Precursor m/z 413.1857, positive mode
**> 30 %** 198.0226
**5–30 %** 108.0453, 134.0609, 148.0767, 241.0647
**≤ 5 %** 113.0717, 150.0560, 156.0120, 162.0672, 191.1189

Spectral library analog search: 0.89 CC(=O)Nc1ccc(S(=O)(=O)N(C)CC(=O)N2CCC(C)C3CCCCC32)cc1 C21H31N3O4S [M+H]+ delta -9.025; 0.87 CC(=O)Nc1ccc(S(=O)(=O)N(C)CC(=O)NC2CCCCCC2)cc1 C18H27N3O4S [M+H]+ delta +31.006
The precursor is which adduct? [M+H]+
Formula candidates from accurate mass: C12H27F3N4O8 (+0.8 ppm), C18H28N4O5S (+0.9 ppm), C13H26F2N8O3S (-7.9 ppm); 127 CHNOPSFCl formulas within 10 ppm
Give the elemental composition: C18H28N4O5S
Putative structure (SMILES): CCN(CC)C(=O)CN(C)C(=O)CN(C)S(=O)(=O)c1ccc(NC(C)=O)cc1
Instrument: Bruker timsTOF Pro 2
Collision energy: 40 eV
CCS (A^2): 199.5
